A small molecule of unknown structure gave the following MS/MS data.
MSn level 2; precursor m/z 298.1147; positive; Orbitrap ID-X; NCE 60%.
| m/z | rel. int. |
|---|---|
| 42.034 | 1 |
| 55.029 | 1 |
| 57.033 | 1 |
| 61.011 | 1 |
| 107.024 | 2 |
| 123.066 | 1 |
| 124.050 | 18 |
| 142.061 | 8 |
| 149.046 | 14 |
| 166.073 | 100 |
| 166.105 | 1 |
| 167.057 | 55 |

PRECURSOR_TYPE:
[M]+
Parent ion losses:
C5H8O4 (an anhydropentose) to 166.073
Give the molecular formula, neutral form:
C11H16N5O5+
Assigned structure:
Cn1c[n+](C2OC(CO)C(O)C2O)c2[nH]c(N)nc(=O)c21
